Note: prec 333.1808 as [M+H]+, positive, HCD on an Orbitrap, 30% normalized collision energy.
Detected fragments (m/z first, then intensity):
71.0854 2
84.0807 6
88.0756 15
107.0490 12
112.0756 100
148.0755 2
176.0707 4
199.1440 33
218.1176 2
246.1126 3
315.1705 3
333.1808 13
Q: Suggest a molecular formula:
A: C18H24N2O4
Q: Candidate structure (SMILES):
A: O=C(Cc1cccc(O)c1)N1CCC(C(=O)N2CCOCC2)CC1
